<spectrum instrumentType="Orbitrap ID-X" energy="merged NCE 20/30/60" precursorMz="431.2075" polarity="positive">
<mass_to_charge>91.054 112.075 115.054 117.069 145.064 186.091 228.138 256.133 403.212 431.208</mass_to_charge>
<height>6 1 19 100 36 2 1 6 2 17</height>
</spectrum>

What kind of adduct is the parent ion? [M+H]+. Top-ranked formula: C25H26N4O3. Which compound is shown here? N-(4-{5-[1-(1-PHENYLCYCLOPROPANECARBONYL)PIPERIDIN-4-YL]-1,2,4-OXADIAZOL-3-YL}PHENYL)ACETAMIDE. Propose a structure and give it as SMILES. CC(=O)Nc1ccc(-c2noc(C3CCN(C(=O)C4(c5ccccc5)CC4)CC3)n2)cc1.
